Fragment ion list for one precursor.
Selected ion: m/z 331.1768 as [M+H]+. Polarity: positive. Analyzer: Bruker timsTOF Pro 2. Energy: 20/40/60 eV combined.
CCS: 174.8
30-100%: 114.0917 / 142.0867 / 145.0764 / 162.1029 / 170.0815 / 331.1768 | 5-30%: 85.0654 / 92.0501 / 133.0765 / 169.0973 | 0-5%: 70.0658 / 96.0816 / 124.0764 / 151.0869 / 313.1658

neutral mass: 330.1692
precursor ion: C17H23N4O3+
fragments: 170.0815 C8H12NO3+, 169.0973 C8H13N2O2+, 162.1029 C9H12N3+, 145.0764 C9H9N2+, 142.0867 C7H12NO2+, 133.0765 C8H9N2+, 114.0917 C6H12NO+, 85.0654 C5H9O+
formula: C17H22N4O3
rdbe: 9
groups: amide; lactam; alcohol; benzene ring; imidazole
name: N-[2-(1H-1,3-benzodiazol-2-yl)ethyl]-2-(3-hydroxy-2-oxoazepan-1-yl)acetamide
smiles: O=C(CN1CCCCC(O)C1=O)NCCc1nc2ccccc2[nH]1
